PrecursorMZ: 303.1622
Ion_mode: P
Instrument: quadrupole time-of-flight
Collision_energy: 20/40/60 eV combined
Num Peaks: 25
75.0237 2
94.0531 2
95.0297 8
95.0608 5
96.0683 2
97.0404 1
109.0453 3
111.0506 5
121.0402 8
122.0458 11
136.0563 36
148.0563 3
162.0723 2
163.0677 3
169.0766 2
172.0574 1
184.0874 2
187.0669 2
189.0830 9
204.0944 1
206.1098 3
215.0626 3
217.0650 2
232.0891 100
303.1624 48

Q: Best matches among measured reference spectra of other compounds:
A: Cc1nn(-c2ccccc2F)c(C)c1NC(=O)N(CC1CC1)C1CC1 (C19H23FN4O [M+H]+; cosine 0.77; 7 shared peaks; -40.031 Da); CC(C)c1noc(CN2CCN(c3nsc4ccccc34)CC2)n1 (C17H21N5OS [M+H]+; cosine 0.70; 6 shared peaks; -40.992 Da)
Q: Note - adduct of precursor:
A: [M+H]+
Q: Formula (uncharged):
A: C16H19FN4O
Q: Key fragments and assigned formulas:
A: 232.0891 C12H11FN3O+; 189.0830 C11H10FN2+; 121.0402 C6H5N2O+; 95.0608 C5H7N2+; 95.0297 C6H4F+
Q: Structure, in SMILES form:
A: C=C(C)CNC(=O)Nc1c(C)nn(-c2ccccc2F)c1C
